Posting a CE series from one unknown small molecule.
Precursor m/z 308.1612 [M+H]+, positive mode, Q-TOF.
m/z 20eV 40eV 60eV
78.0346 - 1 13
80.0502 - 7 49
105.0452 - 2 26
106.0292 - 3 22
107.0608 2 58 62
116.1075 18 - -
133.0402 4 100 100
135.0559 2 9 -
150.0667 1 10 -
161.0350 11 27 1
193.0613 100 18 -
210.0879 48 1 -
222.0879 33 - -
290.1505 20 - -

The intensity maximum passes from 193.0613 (C9H9N2O3+) at low energy to 133.0402 (C7H5N2O+) at high energy.
FRAGMENTS	290.1505 C15H20N3O3+; 222.0879 C10H12N3O3+; 210.0879 C9H12N3O3+; 193.0613 C9H9N2O3+; 161.0350 C8H5N2O2+; 133.0402 C7H5N2O+; 116.1075 C6H14NO+; 107.0608 C6H7N2+
FORMULA	C15H21N3O4
SMILES	COC(=O)Cc1cccc(NC(=O)NCCC2(O)CCC2)n1
